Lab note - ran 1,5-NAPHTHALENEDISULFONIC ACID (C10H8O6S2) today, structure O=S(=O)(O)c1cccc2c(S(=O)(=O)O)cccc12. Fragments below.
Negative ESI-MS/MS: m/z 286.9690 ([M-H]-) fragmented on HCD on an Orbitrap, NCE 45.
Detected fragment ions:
79.957	13
143.050	36
207.012	100
223.007	5
